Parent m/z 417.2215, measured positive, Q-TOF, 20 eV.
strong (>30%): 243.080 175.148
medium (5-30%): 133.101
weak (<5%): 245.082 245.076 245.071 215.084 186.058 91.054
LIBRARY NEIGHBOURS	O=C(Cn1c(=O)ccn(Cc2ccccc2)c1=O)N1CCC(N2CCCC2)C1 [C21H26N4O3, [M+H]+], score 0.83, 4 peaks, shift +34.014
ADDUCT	[M+H]+
FORMULA	C23H32N2O3S
FRAGMENTS	215.084 C9H15N2O2S+, 175.148 C13H19+, 133.101 C10H13+
GROUPS	amide; sulfone; secondary amine; benzene ring
SMILES	Cc1ccc(S(C)(=O)=O)cc1NC(=O)CNC(c1ccc(C(C)C)cc1)C(C)C
